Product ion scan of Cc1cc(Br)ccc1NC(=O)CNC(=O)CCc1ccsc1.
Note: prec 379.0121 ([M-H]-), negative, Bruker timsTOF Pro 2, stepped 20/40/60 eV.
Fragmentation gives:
78.9197 37
183.9766 22
194.0281 12
222.9869 11
240.9986 100
379.0126 57
CCS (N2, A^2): 187.5
